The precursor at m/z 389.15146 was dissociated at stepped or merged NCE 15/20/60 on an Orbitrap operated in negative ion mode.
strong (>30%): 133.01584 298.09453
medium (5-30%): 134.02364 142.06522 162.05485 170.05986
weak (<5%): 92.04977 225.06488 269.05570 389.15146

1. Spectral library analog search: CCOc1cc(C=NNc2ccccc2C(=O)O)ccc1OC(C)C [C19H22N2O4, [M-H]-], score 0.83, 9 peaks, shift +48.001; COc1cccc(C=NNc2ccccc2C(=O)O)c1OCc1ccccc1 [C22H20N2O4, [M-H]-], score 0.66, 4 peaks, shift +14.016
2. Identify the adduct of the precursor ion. [M-H]-
3. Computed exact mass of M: 390.1580
4. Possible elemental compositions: C23H22N2O4 (+2.0 ppm), C20H29ClF2OS (-2.1 ppm), C21H27FN2S2 (-3.2 ppm), C10H25Cl2FN10O (+3.5 ppm); 58 CHNOPSFCl formulas within 5 ppm
5. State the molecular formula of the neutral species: C23H22N2O4
6. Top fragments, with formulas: 298.09453 C16H14N2O4-, 269.05570 C14H9N2O4-, 225.06488 C13H9N2O2-, 162.05485 C9H8NO2-, 134.02364 C7H4NO2-
7. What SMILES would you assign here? CCOc1cc(C=NNc2ccccc2C(=O)O)ccc1OCc1ccccc1
8. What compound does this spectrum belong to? 2-{2-[4-(benzyloxy)-3-ethoxybenzylidene]hydrazino}benzoic acid
